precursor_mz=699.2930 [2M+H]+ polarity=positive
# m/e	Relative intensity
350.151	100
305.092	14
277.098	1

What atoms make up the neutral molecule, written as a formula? C20H19N3O3
For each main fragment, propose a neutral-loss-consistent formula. 350.151 C20H20N3O3+, 305.092 C18H13N2O3+
Chemical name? N,N-dimethyl-3-[2-(4-oxo-1,4-dihydroquinolin-1-yl)acetamido]benzamide
Identify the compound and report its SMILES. CN(C)C(=O)c1cccc(NC(=O)Cn2ccc(=O)c3ccccc32)c1
Instrument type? Bruker timsTOF Pro 2
Collision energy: stepped 20/40/60 eV
CCS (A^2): 247.2
